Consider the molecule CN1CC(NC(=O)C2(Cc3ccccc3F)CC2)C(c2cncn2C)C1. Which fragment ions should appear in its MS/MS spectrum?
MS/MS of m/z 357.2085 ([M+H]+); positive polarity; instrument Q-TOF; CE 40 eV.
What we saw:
109.045=0.43
109.076=0.12
121.076=0.11
123.092=0.22
129.070=0.06
133.077=0.09
134.053=0.04
135.061=0.06
147.061=0.06
149.076=1.00
162.103=0.24
164.118=0.33
177.071=0.33
300.151=0.26
314.166=0.19
357.207=0.20
CCS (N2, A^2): 184.9
